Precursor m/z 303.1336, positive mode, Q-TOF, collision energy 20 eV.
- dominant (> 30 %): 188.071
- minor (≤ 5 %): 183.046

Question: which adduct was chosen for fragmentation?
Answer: [M+H]+
Question: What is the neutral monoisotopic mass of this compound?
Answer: 302.1267
Question: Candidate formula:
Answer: C16H18N2O4
Question: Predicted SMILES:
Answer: O=C(COC(=O)c1cccc(N2CCCC2=O)c1)NC1CC1
